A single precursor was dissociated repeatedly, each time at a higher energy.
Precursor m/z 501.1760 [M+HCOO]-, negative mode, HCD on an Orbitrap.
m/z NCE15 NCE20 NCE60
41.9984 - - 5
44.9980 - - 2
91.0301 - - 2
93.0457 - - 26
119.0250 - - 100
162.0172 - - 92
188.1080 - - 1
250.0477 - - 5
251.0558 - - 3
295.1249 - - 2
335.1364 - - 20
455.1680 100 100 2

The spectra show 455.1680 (C24H22F3N4O2-) as the strongest signal at low energy, with 119.0250 (C6H3N2O-) taking its place at high energy.
Fragments: 455.1680 C24H22F3N4O2-; 162.0172 C6H3F3NO-; 119.0250 C6H3N2O-; 93.0457 C5H5N2-
Formula: C24H23F3N4O2
Class: Piperidines / Benzylpiperidines
Smiles: O=C(Nc1cccnc1)N1CCC(Cc2cccc(Oc3ccc(C(F)(F)F)cn3)c2)CC1
